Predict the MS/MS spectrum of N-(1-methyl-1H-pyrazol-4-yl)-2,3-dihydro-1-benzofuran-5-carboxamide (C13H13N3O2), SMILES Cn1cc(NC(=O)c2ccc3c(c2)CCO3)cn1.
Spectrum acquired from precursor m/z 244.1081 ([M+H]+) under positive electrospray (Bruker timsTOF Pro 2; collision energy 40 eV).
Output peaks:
**big peaks (>30%)** 147.0446
**mid-size peaks (5-30%)** 91.0548 119.0496
**small peaks (<5%)** 158.0607
CCS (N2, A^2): 161.6
